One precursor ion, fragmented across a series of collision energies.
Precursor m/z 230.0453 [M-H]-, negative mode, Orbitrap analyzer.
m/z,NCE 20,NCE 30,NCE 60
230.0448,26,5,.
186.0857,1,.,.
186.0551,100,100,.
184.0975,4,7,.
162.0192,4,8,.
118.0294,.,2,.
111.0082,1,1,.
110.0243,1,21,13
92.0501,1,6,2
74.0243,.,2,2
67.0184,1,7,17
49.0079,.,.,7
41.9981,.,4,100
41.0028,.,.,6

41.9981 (CNO-) becomes the base peak at high energy, while 186.0551 (C11H8NO2-) holds that role at low energy.
1. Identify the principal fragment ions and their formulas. 186.0551 C11H8NO2-, 110.0243 C5H4NO2-, 67.0184 C4H3O-, 41.9981 CNO-
2. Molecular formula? C12H9NO4
3. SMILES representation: c1(NC(=O)c2ccco2)cccc(C(=O)O)c1
4. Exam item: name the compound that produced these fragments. 3-(furan-2-amido)benzoic acid
